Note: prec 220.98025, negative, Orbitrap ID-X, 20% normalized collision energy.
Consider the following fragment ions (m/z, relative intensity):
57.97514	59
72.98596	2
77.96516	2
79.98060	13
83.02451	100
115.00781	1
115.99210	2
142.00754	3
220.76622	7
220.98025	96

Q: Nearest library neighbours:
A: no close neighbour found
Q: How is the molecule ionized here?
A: [M-H]-
Q: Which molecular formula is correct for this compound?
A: C4H6N4O3S2
Q: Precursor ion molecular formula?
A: C4H5N4O3S2-
Q: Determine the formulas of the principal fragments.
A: 79.98060 H2NO2S-
Q: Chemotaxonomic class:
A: Organoheterocyclic compounds > Azoles > Thiadiazoles
Q: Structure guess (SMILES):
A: CC(=O)Nc1nnc(S(N)(=O)=O)s1
Q: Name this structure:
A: acetazolamide
